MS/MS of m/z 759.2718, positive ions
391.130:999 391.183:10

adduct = [2M+Na]+
neutral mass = 368.1404
formula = C20H21ClN4O
instrument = Bruker timsTOF Pro 2
collision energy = 20 eV
ccs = 265.0
